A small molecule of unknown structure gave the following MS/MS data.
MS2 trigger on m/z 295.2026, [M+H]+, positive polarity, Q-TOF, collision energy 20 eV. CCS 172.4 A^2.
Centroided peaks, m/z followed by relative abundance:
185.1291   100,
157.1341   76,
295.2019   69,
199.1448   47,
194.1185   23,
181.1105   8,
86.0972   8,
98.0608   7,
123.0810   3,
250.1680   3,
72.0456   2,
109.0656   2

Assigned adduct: [M+H]+. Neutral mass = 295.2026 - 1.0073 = 294.1953 Da.
Considering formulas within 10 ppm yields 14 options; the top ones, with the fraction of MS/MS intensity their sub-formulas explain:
C9H26N8OS +1.0 ppm, 44%
C16H26N2O3 +3.3 ppm, 99%
C11H27ClN6O +6.2 ppm, 42%
C10H27N6O2P +6.8 ppm, 97%
C9H23FN8O2 +8.6 ppm, 80%
Result: C16H26N2O3 (+3.3 ppm, RDBE 5). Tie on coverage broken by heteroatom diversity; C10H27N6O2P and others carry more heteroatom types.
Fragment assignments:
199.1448 C10H19N2O2+, loss of C6H8O
194.1185 C11H16NO2+, loss of C5H11NO
185.1291 C9H17N2O2+, loss of C7H10O
181.1105 C10H15NO2+, loss of C6H12NO
157.1341 C8H17N2O+, loss of C8H10O2
Substructures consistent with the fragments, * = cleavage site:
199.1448 *C1COCCN1CC(=O)NCC(C)C
194.1185 *CN1CCOCC1c1ccc(CC)o1
181.1105 *N1CCOCC1c1ccc(CC)o1
157.1341 *CCN(*)CC(=O)NCC(C)C
Annotation: C1(c2ccc(CC)o2)COCCN1CC(=O)NCC(C)C, C16H26N2O3
